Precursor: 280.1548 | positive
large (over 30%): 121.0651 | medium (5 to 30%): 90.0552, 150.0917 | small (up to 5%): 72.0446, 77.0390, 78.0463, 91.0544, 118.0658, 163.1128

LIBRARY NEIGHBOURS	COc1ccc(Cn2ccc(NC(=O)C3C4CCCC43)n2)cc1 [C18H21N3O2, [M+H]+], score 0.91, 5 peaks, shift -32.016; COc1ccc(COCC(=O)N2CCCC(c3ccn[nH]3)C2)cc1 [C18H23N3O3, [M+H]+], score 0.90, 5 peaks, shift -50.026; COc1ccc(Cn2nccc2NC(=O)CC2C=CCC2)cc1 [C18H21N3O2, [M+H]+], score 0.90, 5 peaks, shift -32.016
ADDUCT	[M+H]+
CANDIDATE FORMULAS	C15H21NO4 (+1.7 ppm), C16H17N5 (-3.1 ppm), C16H22FNS (+6.5 ppm); 13 CHNOPSFCl formulas within 10 ppm
FORMULA	C15H21NO4
PRECURSOR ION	C15H22NO4+
FRAGMENTS	150.0917 C9H12NO+; 121.0651 C8H9O+; 90.0552 C3H8NO2+
RDBE	6
NAME	propan-2-yl 3-[2-(4-methoxyphenyl)acetamido]propanoate
SMILES	CC(C)OC(=O)CCNC(=O)Cc1ccc(OC)cc1
INSTRUMENT	Bruker timsTOF Pro 2
COLLISION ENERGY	40 eV
CCS	170.4
